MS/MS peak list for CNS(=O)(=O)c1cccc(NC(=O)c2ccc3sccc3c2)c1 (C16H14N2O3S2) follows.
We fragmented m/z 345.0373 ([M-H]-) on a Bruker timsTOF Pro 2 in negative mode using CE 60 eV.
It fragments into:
<pre>
    90.0354  1.00
    93.9969  0.03
    118.0305  0.07
    133.0118  0.17
    147.0567  0.09
    250.0327  0.14
    251.0407  0.23
    251.0512  0.04
</pre>
Collision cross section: 183.1
